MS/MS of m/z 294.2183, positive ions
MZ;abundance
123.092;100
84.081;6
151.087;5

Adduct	[M+H]+
Candidate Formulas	C9H27N9S (0.0 ppm), C16H27N3O2 (+2.4 ppm), C9H24FN9O (+7.6 ppm), C13H31N3O2S (-9.1 ppm); 9 CHNOPSFCl formulas within 10 ppm
Formula	C16H27N3O2
Fragments	151.087 C8H11N2O+, 123.092 C7H11N2+, 84.081 C5H10N+
Diagnostic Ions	84.081 = tetrahydropyridinium (piperidine type)
Rdbe	5
Name	2-(3,5-dimethyl-1H-pyrazol-4-yl)-1-[4-(propan-2-yloxy)piperidin-1-yl]propan-1-one
Smiles	C(C)(C(=O)N1CCC(OC(C)C)CC1)c1c(C)n[nH]c1C
Instrument	Bruker timsTOF Pro 2
Collision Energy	40 eV
Ccs	181.2
